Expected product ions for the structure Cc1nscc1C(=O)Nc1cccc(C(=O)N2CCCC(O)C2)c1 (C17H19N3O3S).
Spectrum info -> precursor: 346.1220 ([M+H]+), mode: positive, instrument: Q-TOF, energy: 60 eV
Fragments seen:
large [over 30%]	126.0014
medium [5 to 30%]	148.0221, 84.9751
small [up to 5%]	217.0434, 184.0632, 176.0172, 172.0220, 121.0110
